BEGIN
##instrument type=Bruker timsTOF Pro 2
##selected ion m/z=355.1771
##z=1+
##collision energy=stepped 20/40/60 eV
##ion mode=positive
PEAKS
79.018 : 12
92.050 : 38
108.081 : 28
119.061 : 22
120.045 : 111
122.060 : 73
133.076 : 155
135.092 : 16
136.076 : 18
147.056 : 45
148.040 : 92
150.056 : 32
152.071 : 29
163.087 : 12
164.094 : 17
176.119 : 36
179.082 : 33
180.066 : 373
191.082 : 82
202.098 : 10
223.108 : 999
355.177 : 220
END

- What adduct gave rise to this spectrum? [M+H]+
- Monoisotopic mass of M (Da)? 354.1692
- Candidate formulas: C12H28ClN6O2P (-0.5 ppm), C19H22N4O3 (+1.8 ppm), C16H32ClO4P (-8.0 ppm); 53 CHNOPSFCl formulas within 10 ppm
- Suggest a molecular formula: C19H22N4O3
- What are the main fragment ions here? 223.108 C11H15N2O3+; 180.066 C9H10NO3+; 148.040 C8H6NO2+; 133.076 C8H9N2+; 120.045 C7H6NO+
- Precursor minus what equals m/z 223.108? C8H8N2
- Compound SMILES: COC(=O)c1c(C)[nH]c(C(=O)NCCn2c(C)nc3ccccc32)c1C
